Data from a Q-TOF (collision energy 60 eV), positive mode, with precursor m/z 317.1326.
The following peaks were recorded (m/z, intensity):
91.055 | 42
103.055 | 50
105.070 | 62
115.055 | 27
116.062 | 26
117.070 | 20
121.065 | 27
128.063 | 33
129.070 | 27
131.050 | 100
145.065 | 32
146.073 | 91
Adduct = [M+H]+
Formula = C17H20N2O2S
Smiles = COc1cc(C2(C(=O)N(C)Cc3cscn3)CC2)ccc1C
